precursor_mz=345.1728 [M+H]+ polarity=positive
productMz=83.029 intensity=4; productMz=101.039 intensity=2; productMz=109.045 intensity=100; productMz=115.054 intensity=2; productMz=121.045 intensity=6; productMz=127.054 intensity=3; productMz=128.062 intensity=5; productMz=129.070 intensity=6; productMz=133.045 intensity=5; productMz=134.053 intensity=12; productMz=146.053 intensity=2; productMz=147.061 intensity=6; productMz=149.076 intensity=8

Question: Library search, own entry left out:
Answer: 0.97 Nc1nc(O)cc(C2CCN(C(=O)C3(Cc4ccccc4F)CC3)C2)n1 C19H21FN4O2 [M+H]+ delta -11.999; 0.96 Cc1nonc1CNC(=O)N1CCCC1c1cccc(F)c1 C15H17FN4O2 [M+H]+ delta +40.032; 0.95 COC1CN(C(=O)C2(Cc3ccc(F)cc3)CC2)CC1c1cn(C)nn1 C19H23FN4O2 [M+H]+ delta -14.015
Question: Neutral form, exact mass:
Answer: 344.1649
Question: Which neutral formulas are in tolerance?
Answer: C15H30F2O2S2 (0.0 ppm), C9H23F2N8O2P (+1.6 ppm), C18H21FN4O2 (+1.9 ppm), C13H30ClN2O4P (+6.8 ppm); 56 CHNOPSFCl formulas within 10 ppm
Question: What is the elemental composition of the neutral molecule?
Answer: C18H21FN4O2
Question: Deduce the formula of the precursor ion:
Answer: C18H22FN4O2+
Question: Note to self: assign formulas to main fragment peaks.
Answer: 149.076 C10H10F+; 147.061 C10H8F+; 134.053 C9H7F+; 133.045 C9H6F+; 129.070 C10H9+; 121.045 C8H6F+; 109.045 C7H6F+
Question: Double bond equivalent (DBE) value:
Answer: 10
Question: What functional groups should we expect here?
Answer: amide; benzene ring; piperidine; aryl fluoride
Question: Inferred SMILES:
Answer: C1CC1(Cc1ccccc1F)C(=O)N1CCCC(c2nc(=O)[nH][nH]2)C1
Question: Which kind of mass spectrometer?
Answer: Bruker timsTOF Pro 2
Question: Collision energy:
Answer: 60 eV
Question: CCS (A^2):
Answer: 172.2
